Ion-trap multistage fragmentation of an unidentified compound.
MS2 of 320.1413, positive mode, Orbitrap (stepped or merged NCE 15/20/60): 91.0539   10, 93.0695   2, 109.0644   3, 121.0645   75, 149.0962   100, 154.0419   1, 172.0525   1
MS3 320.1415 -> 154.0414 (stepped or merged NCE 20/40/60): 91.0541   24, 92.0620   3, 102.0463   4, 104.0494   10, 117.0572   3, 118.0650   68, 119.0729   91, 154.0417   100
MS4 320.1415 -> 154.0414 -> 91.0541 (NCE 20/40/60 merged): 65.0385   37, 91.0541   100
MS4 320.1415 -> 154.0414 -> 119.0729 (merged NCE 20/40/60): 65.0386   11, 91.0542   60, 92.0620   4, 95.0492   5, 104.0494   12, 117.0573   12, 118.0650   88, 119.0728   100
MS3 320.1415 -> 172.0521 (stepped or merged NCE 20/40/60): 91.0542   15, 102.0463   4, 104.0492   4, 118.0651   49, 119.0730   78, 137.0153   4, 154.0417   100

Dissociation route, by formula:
C18H23ClNO2+ -(C10H14O2)-> C8H9ClN+ -(CH2ClN)-> C7H7+
C18H23ClNO2+ -(C10H14O2)-> C8H9ClN+ -(Cl)-> C8H9N+
C18H23ClNO2+ -(C10H12O)-> C8H11ClNO+
Note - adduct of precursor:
[M+H]+
Which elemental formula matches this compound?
C18H22ClNO2
Deduced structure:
CCC(NCC(O)c1ccc(Cl)cc1)c1ccc(OC)cc1
